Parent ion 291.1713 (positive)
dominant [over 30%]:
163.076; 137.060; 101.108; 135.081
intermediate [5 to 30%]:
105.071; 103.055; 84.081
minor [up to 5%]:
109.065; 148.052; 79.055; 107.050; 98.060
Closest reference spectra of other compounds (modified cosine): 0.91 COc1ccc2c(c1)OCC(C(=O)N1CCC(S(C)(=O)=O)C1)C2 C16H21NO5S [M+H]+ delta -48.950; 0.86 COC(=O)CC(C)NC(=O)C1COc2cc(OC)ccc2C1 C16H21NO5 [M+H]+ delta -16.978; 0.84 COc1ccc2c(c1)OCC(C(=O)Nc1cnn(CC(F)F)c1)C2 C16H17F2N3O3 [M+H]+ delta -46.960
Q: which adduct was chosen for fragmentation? [M+H]+
Formulas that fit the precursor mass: C16H22N2O3 (+3.4 ppm), C14H24F2N2S (+4.1 ppm), C10H23N6O2P (+6.9 ppm); 16 CHNOPSFCl formulas within 10 ppm
Give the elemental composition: C16H22N2O3
Characteristic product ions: 107.050 = hydroxybenzyl
Enter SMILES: COc1ccc2c(c1)OCC(C(=O)N1CCNCC1C)C2
Instrument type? Bruker timsTOF Pro 2
CE: 40 eV
CCS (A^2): 167.7
